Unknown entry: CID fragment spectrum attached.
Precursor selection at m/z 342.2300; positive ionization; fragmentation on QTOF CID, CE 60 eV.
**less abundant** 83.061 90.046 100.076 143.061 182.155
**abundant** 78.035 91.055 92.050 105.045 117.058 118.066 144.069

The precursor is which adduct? [M+H]+
Top-ranked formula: C19H27N5O
2D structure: c1cncc(Cn2cc(CN3CCOC(C4CCCCC4)C3)nn2)c1
